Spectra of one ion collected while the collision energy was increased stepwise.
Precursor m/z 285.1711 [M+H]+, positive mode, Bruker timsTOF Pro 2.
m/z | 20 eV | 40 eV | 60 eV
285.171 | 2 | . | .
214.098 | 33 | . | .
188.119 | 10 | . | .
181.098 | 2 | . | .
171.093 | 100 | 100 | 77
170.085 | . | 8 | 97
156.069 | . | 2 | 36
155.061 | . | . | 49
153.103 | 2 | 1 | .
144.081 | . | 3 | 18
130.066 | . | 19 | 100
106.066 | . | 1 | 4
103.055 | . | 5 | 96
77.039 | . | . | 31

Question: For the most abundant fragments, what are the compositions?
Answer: 214.098 C12H12N3O+, 171.093 C11H11N2+, 170.085 C11H10N2+, 156.069 C10H8N2+, 155.061 C10H7N2+, 77.039 C6H5+
Question: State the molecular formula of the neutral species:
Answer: C16H20N4O
Question: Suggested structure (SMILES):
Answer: Cn1ccnc1C(NC(=O)NCC1CC1)c1ccccc1
